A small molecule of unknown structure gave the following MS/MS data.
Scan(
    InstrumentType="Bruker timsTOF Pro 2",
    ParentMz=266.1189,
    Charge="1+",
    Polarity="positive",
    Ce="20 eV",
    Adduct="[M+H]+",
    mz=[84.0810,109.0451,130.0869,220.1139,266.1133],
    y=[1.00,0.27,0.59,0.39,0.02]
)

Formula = C14H16FNO3
Smiles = O=C(Cc1ccc(F)cc1)NC1(C(=O)O)CCCC1
